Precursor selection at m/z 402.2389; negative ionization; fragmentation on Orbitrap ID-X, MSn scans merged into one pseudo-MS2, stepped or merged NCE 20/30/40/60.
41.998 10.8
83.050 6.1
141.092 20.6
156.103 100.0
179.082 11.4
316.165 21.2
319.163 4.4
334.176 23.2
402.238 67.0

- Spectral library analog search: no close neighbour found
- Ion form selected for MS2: [M-H]-
- Formula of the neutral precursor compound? C22H33N3O4
- Main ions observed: 334.176 C17H24N3O4-, 316.165 C17H22N3O3-, 156.103 C8H14NO2-
- Groups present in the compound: ester; amide; secondary amine; pyridine
- Which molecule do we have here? HDAC-IN-3
- 2D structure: n1cc(CNC(C(=O)OC2CCCC2)C2CCCCC2)ccc1CCC(=O)NO
